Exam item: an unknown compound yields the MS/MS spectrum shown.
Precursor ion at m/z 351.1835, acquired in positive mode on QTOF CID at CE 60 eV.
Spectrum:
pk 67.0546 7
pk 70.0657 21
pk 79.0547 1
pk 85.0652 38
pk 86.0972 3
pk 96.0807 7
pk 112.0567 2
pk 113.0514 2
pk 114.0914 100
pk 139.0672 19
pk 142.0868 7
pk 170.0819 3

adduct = [M+H]+
formula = C17H23FN4O3
smiles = O=C(CN1CCCCC(O)C1=O)N1CCN(c2ncccc2F)CC1
name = 1-{2-[4-(3-fluoropyridin-2-yl)piperazin-1-yl]-2-oxoethyl}-3-hydroxyazepan-2-one
